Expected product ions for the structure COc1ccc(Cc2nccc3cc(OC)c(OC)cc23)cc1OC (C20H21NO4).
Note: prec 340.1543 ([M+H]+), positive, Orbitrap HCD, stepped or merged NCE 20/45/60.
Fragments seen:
123.0440 3
158.0602 4
171.0681 25
186.0552 3
187.0632 5
202.0865 51
280.0975 6
296.1286 8
308.0921 6
324.1234 46
325.1311 4
340.1545 100
